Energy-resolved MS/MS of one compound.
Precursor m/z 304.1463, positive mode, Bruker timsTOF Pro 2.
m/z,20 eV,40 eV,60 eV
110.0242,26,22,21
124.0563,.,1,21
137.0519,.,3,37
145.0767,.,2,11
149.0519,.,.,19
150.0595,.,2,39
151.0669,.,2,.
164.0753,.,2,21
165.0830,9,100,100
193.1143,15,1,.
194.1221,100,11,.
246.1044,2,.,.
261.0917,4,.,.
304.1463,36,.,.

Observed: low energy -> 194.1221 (C11H15FN2+) base peak; high energy -> 165.0830 (C9H10FN2+) base peak.
What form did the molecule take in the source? [M+H]+. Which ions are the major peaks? 194.1221 C11H15FN2+; 193.1143 C11H14FN2+; 165.0830 C9H10FN2+; 164.0753 C9H9FN2+; 150.0595 C8H7FN2+; 149.0519 C8H6FN2+; 124.0563 C7H7FN+; 110.0242 C5H4NO2+. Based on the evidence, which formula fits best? C16H18FN3O2. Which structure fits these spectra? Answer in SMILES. CCCN1CCN(C(=O)c2ncoc2C)c2cc(F)ccc21.
